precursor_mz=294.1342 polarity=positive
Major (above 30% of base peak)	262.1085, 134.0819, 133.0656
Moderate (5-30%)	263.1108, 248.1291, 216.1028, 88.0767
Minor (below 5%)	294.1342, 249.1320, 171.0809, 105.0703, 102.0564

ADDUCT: [M+H]+
CANDIDATE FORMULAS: C16H23NS2 (-0.9 ppm), C15H19NO5 (+2.0 ppm), C14H20N3O2P (-8.2 ppm); 22 CHNOPSFCl formulas within 10 ppm
FORMULA: C15H19NO5
FRAGMENTS: 262.1085 C14H16NO4+; 248.1291 C14H18NO3+; 216.1028 C13H14NO2+; 134.0819 C5H12NO3+; 133.0656 C9H9O+; 105.0703 C8H9+; 88.0767 C4H10NO+
NEUTRAL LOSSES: CH4O (methanol) to 262.1085, CH2O2 (formic acid (or H2O + CO)) to 248.1291
RDBE: 7
SMILES: COCCC(NC(=O)C1CCOc2ccccc21)C(=O)O
INSTRUMENT: Bruker timsTOF Pro 2
COLLISION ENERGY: 20 eV
CCS: 164.0
